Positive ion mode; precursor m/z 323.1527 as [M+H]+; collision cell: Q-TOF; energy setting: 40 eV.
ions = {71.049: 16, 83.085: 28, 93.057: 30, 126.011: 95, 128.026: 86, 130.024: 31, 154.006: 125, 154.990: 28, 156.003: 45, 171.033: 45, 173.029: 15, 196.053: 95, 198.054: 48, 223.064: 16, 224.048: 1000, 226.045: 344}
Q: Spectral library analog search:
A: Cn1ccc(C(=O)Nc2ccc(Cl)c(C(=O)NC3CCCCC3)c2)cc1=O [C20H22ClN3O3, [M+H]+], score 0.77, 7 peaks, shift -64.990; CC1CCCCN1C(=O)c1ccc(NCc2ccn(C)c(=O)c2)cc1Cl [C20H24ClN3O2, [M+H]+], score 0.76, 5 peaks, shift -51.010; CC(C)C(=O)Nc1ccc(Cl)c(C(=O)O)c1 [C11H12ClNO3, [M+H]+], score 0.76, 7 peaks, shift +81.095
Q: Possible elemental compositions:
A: C17H23ClN2O2 (+1.9 ppm), C13H16F2N8 (-3.6 ppm), C11H18N10S (+5.5 ppm), C12H23ClF4N2O (+6.0 ppm); 38 CHNOPSFCl formulas within 10 ppm
Q: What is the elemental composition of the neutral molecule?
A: C17H23ClN2O2
Q: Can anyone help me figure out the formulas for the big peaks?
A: 224.048 C11H11ClNO2+; 196.053 C10H11ClNO+; 154.006 C7H5ClNO+; 128.026 C6H7ClN+; 126.011 C6H5ClN+
Q: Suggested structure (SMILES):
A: CCCC(=O)Nc1ccc(Cl)c(C(=O)NC2CCCCC2)c1
